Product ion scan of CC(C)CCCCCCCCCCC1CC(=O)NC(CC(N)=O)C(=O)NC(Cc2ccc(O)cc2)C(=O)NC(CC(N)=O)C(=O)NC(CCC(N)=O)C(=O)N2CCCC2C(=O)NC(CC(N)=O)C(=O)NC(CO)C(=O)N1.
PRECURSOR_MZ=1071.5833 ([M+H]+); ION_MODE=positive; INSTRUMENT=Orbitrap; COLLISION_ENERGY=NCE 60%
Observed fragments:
>30%: 70.065 [C4H8N+] 136.076 [C8H10NO+]
5-30%: 70.029 [C3H4NO+] 83.086 [C6H11+] 84.044 87.055 91.054 [C7H7+] 107.049 [C7H7O+] 119.049 157.097 181.097 212.238 233.093
